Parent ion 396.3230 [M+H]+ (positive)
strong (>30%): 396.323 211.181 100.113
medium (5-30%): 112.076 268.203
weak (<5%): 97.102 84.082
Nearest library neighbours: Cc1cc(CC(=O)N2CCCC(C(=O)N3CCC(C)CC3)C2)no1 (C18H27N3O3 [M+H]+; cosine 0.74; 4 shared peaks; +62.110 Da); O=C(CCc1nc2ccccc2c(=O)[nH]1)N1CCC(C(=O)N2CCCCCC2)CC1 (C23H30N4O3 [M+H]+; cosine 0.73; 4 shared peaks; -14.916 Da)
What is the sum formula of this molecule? C22H41N3O3
What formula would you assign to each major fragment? 268.203 C14H26N3O2+; 211.181 C12H23N2O+; 112.076 C6H10NO+; 100.113 C6H14N+; 97.102 C7H13+; 84.082 C5H10N+
Indicative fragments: 84.082 = tetrahydropyridinium (piperidine type)
Suggested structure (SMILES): COCCC(NCC(=O)N1CCC(C(=O)N2CCCCCC2)CC1)C(C)(C)C
Which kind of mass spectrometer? Bruker timsTOF Pro 2
CE: 20/40/60 eV combined
CCS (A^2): 196.0
